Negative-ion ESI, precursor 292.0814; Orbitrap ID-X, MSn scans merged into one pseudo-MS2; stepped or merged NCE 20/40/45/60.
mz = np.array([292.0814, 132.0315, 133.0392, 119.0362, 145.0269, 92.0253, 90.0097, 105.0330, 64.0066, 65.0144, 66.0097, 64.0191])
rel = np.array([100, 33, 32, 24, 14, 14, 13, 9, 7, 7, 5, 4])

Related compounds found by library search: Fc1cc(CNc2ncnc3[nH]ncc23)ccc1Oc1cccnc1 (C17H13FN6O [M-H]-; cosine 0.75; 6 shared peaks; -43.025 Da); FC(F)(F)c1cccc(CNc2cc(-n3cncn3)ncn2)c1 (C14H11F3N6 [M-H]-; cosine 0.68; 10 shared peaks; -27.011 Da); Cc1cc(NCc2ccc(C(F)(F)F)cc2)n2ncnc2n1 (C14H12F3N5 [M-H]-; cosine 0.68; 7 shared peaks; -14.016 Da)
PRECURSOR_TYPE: [M-H]-
What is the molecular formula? C13H10F3N5
Fragmentation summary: 145.0269 C7H4F3-; 133.0392 C5H3N5-; 132.0315 C5H2N5-; 119.0362 C5H3N4-
The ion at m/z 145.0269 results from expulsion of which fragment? C6H5N5
In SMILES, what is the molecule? FC(F)(F)c1cccc(CNc2ncnc3[nH]ncc23)c1
